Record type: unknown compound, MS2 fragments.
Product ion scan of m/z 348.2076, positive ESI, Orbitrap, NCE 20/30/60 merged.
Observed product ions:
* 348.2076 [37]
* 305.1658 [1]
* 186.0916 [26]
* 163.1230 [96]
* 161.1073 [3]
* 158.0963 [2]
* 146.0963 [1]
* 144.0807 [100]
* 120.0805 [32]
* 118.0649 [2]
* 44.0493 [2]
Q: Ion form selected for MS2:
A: [M+H]+
Q: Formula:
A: C22H25N3O
Q: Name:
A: 3-(1-METHYL-1H-INDOL-5-YL)-1-(4-PHENYLPIPERAZIN-1-YL)PROPAN-1-ONE
Q: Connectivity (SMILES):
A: Cn1ccc2cc(CCC(=O)N3CCN(c4ccccc4)CC3)ccc21
